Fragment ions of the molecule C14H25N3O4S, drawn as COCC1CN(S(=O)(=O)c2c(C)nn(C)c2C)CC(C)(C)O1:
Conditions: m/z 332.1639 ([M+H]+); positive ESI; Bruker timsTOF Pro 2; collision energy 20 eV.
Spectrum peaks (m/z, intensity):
mass/charge	RelativeIntensity
84.082	13
142.123	10
157.044	12
157.065	7
158.118	13
159.126	75
165.140	4
173.039	22
191.049	2
222.080	4
260.107	4
332.164	100
